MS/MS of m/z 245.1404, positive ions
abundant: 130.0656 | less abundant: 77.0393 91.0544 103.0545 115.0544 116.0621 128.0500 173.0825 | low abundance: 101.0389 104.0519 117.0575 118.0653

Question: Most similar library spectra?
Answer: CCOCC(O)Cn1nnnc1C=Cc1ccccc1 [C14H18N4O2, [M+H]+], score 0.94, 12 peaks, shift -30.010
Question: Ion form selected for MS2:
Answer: [M+H]+
Question: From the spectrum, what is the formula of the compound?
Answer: C13H16N4O
Question: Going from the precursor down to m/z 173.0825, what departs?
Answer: C4H8O
Question: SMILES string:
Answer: CC(C)(O)Cn1nnnc1C=Cc1ccccc1
Question: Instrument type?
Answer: Bruker timsTOF Pro 2
Question: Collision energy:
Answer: 40 eV
Question: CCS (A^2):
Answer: 161.5
